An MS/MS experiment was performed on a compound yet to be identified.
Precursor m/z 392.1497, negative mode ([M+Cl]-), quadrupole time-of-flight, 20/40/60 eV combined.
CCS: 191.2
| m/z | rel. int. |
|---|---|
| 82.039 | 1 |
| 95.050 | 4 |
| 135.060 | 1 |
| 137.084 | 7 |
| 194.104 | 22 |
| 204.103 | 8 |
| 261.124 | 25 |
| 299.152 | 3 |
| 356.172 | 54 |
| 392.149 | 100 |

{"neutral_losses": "ClH (hydrogen chloride) to 356.172", "formula": "C18H23N5O3", "rdbe": "10", "smiles": "C(=O)(CCc1cccc(OC)c1)N1Cc2nnc(C)n2CC1C(=O)NC"}
